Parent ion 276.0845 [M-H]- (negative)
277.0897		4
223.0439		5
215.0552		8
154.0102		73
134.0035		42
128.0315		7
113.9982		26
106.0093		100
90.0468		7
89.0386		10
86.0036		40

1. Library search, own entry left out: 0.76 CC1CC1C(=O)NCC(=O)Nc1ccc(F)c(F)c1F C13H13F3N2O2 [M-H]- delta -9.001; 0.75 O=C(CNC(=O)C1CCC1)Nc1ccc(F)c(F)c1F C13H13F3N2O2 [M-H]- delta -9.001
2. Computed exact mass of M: 277.0914
3. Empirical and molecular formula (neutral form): C15H13F2NO2
4. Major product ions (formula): 223.0439 C14H6FNO-, 215.0552 C13H7F2N-, 134.0035 C7HFNO-, 128.0315 C6H4F2N-, 106.0093 C6HFN-, 90.0468 C7H6-, 89.0386 C7H5-, 86.0036 C6N-
5. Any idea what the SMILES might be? COCc1cccc(C(=O)Nc2ccc(F)c(F)c2)c1
6. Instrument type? Bruker timsTOF Pro 2
7. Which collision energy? 60 eV
8. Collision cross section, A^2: 171.7
